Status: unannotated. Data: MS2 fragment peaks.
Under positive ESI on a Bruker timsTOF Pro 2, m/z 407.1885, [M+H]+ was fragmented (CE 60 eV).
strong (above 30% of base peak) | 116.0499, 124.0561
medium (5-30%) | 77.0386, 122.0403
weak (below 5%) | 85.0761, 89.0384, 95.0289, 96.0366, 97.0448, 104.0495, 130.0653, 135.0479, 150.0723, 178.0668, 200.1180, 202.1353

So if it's [M+H]+, the molecule itself is 407.1885 - 1.0073 = 406.1812 Da.
127 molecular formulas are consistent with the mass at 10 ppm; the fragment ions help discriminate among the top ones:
C16H23FN10S +0.1 ppm, 100%
C20H24F2N4O3 -1.0 ppm, 100%
C23H23FN4O2 +1.8 ppm, 100%
C13H21F3N10O2 +2.8 ppm, 100%
Candidates C23H23FN4O2 and C16H23FN10S share identical fragment coverage; final call C23H23FN4O2 (+1.8 ppm, RDBE 14).
Can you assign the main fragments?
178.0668 C10H9FNO+, loss of C13H15N3O
124.0561 C7H7FN+, loss of C16H17N3O2
122.0403 C7H5FN+, loss of C16H19N3O2
116.0499 C8H6N+, loss of C15H18FN3O2
77.0386 C6H5+, loss of C17H19FN4O2; phenyl
Fragment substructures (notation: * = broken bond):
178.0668 *C1CC(=O)N(c2ccccc2F)C1
124.0561 *CN(*)c1ccccc1F
122.0403 *CN(*)c1ccccc1F
116.0499 *Cc1ccc(C#N)cc1
All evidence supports C23H23FN4O2 with the connectivity N#Cc1ccc(CN2CCN(C(=O)C3CC(=O)N(c4ccccc4F)C3)CC2)cc1.
